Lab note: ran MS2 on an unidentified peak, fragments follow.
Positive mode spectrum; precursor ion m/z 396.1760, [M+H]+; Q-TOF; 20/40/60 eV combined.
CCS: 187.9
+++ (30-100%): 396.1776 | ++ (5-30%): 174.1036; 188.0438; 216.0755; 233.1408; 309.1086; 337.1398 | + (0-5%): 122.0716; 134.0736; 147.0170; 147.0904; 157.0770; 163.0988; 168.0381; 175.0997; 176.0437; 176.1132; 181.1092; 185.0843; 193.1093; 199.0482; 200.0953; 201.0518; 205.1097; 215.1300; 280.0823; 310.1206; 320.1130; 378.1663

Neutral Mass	395.1681
Precursor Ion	C17H21F3N7O+
Formula	C17H20F3N7O
Smiles	CNC(=O)c1nc(C)c(C)c(N2CCC(Nc3nccc(C(F)(F)F)n3)C2)n1
